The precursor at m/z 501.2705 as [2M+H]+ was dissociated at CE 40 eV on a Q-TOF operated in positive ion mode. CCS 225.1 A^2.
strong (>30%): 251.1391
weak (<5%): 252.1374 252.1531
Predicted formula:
C13H18N2O3
